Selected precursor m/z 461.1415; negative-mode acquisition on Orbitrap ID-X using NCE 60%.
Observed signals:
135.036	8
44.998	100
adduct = [M+HCOO]-
neutral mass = 416.1431
formula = C19H21FN6O2S
precursor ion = C20H22FN6O4S-
smiles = O=S(=O)(Cc1ccccc1)N1CCN(Cc2nnnn2-c2cccc(F)c2)CC1
